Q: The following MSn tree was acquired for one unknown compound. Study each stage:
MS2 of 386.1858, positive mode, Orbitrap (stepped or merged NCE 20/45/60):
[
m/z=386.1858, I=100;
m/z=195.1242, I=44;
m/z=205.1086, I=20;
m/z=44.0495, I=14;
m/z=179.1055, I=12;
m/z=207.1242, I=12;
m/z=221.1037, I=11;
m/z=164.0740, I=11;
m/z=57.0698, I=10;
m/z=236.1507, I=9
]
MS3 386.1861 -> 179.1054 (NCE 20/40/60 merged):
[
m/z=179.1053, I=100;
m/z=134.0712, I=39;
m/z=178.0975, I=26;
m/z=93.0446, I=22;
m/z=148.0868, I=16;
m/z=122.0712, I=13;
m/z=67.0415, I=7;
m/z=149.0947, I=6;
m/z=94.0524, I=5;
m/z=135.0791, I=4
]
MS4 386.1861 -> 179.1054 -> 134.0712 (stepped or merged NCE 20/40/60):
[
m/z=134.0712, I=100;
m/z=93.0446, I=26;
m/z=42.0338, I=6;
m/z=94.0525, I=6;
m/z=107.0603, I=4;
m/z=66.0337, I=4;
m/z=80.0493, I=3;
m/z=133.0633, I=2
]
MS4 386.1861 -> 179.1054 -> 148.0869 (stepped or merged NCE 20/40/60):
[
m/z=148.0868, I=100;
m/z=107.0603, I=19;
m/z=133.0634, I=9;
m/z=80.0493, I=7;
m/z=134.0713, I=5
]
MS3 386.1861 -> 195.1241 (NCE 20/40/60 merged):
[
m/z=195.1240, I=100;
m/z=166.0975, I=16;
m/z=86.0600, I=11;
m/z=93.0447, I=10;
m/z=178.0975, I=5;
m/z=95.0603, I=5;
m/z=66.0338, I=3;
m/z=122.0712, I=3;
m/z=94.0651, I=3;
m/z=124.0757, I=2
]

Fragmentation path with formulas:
C16H28N5O4S+ -(C7H15N2O3S)-> C9H13N3O+ -(C2H5O)-> C7H8N3+
C16H28N5O4S+ -(C7H15N2O3S)-> C9H13N3O+ -(CH3O)-> C8H10N3+
C16H28N5O4S+ -(C7H13NO3S)-> C9H15N4O+
Adduct:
[M+H]+
Predicted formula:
C16H27N5O4S
Resolved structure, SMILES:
CCCCS(=O)(=O)N(C)CC(=O)NCc1nccc(N2CCOCC2)n1
